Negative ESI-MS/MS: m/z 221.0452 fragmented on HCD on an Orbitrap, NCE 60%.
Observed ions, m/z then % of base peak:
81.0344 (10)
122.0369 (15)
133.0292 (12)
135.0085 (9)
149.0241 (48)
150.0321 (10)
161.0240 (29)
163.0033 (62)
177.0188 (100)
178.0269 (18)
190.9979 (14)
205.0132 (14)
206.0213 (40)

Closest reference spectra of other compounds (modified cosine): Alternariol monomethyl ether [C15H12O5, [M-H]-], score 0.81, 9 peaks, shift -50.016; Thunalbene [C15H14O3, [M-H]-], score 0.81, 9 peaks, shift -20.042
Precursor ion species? [M-H]-
Mass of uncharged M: 222.0528
So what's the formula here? C11H10O5
Precursor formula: C11H9O5-
Fragment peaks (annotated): 177.0188 C9H5O4-, 163.0033 C8H3O4-, 149.0241 C8H5O3-
To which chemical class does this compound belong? Phenylpropanoids and polyketides > Isocoumarins and derivatives
Identity: Reticulol
SMILES: COc1c(O)cc2cc(C)oc(=O)c2c1O
Reported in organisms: Streptomyces mobaraensis
